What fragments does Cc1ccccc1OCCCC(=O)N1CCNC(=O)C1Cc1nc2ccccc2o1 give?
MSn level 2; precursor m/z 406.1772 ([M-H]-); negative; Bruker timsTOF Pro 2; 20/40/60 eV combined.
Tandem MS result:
MZ = [107.051,118.031,298.121,298.125,298.147,406.176]
I = [100,13,38,20,7,8]
